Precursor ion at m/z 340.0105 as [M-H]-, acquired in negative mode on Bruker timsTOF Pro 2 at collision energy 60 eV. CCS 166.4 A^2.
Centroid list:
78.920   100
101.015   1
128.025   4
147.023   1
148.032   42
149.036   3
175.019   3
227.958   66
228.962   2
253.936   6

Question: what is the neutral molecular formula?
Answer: C13H13BrFN3O2
Question: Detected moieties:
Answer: amide, benzene ring, imidazole, aryl fluoride, aryl bromide
Question: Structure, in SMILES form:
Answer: O=C(Nc1nc2cc(Br)c(F)cc2[nH]1)C1CCCOC1
